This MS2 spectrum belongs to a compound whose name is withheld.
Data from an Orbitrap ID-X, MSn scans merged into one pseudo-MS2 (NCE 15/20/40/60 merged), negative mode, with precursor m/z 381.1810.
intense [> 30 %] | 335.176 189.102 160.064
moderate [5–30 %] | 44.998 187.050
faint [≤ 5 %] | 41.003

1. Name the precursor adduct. [M+HCOO]-
2. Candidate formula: C21H24N2O2
3. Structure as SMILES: C1CC(=O)N(CC)c2ccc(NC(=O)CCCc3ccccc3)cc21
